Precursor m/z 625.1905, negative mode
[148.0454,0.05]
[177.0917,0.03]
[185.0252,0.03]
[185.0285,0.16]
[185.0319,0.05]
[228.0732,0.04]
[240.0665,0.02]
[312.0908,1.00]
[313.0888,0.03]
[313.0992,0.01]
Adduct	[2M-H]-
Formula	C14H19NO5S
Smiles	S(=O)(=O)(c1cccc(OCC)c1)N(CC)C1(C(=O)O)CC1
Instrument	Bruker timsTOF Pro 2
Collision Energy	40 eV
Ccs	230.7
